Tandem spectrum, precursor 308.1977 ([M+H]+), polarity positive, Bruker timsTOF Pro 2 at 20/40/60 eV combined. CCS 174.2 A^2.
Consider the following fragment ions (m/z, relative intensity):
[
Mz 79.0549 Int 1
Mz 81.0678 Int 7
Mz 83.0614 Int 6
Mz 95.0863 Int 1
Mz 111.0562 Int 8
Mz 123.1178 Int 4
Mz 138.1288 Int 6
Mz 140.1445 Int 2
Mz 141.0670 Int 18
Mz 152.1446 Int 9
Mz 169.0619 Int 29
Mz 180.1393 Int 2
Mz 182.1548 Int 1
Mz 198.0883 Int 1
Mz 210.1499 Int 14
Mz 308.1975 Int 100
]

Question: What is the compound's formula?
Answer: C16H25N3O3
Question: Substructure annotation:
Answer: amide; pyrrolidine
Question: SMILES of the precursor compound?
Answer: CCc1noc(COCC(=O)N2CC(C)(C)C3CCCC32)n1
